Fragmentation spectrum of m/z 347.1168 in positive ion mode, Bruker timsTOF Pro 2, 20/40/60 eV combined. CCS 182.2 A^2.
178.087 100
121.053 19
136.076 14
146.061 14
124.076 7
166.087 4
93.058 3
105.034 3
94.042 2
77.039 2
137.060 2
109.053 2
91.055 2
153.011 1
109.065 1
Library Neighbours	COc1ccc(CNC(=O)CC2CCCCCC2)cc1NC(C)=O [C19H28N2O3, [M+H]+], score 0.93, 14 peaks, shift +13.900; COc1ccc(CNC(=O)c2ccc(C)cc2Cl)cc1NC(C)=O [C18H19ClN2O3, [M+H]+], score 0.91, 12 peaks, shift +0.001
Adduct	[M+H]+
Formula	C18H19ClN2O3
Fragments	178.087 C10H12NO2+, 166.087 C9H12NO2+, 146.061 C9H8NO+, 136.076 C8H10NO+, 124.076 C7H10NO+
Diagnostic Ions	105.034 = benzoyl; 77.039 = phenyl
Name	3-chloro-N-[(3-acetamido-4-methoxyphenyl)methyl]-2-methylbenzamide
Smiles	COc1ccc(CNC(=O)c2cccc(Cl)c2C)cc1NC(C)=O
